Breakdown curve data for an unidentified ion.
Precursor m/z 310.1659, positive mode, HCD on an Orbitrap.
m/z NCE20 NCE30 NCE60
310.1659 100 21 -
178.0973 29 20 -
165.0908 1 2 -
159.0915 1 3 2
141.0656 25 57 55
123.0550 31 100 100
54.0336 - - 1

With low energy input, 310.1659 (C17H20N5O+) is the prominent product ion; with high energy input, 123.0550 (C6H7N2O+) is.
- Precursor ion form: [M+H]+
- What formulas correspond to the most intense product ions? 178.0973 C9H12N3O+, 123.0550 C6H7N2O+
- Molecular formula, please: C17H19N5O
- Output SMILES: Cc1cc(C(=O)N2CC(n3c(C)nc4ccccc43)C2)nn1C
